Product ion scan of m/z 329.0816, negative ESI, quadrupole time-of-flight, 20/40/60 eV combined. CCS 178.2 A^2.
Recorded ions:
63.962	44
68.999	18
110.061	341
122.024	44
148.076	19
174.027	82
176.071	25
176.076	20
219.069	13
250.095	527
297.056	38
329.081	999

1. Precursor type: [M-H]-
2. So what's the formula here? C13H18N2O6S
3. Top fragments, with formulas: 297.056 C12H13N2O5S-; 122.024 C6H4NO2-; 110.061 C6H8NO-; 63.962 O2S-
4. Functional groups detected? ester, amide, methoxy, sulfonamide, pyrrolidine, furan
5. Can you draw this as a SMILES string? CNS(=O)(=O)c1ccc(C(=O)N2CC(C)C(C(=O)OC)C2)o1
6. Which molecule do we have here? methyl (3S,4S)-4-methyl-1-[5-(methylsulfamoyl)furan-2-carbonyl]pyrrolidine-3-carboxylate
